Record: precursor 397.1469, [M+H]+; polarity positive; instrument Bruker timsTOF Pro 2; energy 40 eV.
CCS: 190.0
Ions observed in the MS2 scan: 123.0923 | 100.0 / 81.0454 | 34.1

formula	C18H25ClN4O2S
smiles	CCCn1cc(CN2CCCN(S(=O)(=O)c3ccccc3Cl)CC2)cn1
